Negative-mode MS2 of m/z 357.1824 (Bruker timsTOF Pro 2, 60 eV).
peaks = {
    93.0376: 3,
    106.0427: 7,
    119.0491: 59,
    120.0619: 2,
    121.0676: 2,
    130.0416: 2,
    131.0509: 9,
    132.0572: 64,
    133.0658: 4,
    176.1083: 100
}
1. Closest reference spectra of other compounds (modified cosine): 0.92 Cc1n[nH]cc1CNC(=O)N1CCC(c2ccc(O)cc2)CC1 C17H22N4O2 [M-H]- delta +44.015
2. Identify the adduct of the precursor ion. [M-H]-
3. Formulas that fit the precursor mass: C20H26N2O4 (+1.2 ppm), C18H31FN2S2 (-4.4 ppm), C13H23FN8O3 (+5.5 ppm), C18H25F3N2O2 (+8.0 ppm), C16H30N4OS2 (+10.0 ppm); 53 CHNOPSFCl formulas within 10 ppm
4. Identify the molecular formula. C20H26N2O4
5. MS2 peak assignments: 176.1083 C11H14NO-; 132.0572 C9H8O-; 119.0491 C8H7O-
6. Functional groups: phenol; methoxy; urea; benzene ring; piperidine; furan
7. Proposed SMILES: COCC(NC(=O)N1CCC(c2ccc(O)cc2)CC1)c1ccc(C)o1
8. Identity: 4-(4-hydroxyphenyl)-N-[2-methoxy-1-(5-methylfuran-2-yl)ethyl]piperidine-1-carboxamide
